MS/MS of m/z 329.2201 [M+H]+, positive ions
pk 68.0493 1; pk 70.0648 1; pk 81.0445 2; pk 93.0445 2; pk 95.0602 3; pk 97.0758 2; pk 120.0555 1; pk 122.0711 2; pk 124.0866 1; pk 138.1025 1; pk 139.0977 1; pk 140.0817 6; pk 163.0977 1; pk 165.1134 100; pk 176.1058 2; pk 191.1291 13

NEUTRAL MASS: 328.2124
FORMULA: C16H24N8
FRAGMENTS: 191.1291 C10H15N4+, 165.1134 C8H13N4+
SMILES: CN(C)c1ccnc(N2CCN(c3nccc(N(C)C)n3)CC2)n1
INSTRUMENT: Orbitrap ID-X
COLLISION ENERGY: 60% (normalized)
